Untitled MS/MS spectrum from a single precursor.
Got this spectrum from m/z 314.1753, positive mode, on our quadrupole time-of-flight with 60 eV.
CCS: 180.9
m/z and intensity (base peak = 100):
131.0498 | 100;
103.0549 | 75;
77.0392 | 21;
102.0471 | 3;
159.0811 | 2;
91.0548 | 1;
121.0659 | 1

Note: [M+H]+ assumed; M = 314.1753 - 1.0073 = 313.1680 Da.
formula_candidates=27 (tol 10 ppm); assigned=C19H23NO3; error=+0.7 ppm; rdbe=9
Product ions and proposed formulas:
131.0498 C9H7O+, loss of C10H17NO2
103.0549 C8H7+, loss of C11H17NO3
102.0471 C8H6+, loss of C11H18NO3
77.0392 C6H5+, loss of C13H19NO3; phenyl
Portions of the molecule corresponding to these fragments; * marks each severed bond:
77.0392 *c1ccc(*)cc1
Answer: (3R,4R)-1-(4-cyclobutylbenzoyl)-4-cyclopropylpyrrolidine-3-carboxylic acid; C19H23NO3; O=C(O)C1CN(C(=O)c2ccc(C3CCC3)cc2)CC1C1CC1
